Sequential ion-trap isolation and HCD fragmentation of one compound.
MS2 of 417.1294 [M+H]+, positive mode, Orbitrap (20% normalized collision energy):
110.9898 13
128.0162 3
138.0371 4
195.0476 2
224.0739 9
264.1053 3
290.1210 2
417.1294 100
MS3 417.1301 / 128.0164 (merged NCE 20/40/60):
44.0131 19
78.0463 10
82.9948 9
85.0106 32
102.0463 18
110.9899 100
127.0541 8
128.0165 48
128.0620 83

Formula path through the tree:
C21H25N2O3S2+, minus C16H19NO2S gives C5H6NOS+
{"formula": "C21H24N2O3S2", "smiles": "C1CCc2cc(S(=O)(=O)N3CC4CC3CC4NC(=O)c3cccs3)ccc2C1"}
